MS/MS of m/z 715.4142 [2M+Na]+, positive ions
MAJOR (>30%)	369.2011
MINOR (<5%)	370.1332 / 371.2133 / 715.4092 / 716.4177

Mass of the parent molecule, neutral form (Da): 346.2117. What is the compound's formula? C17H26N6O2. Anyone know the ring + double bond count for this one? 8. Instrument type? Bruker timsTOF Pro 2. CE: 20 eV. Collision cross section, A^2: 261.0.
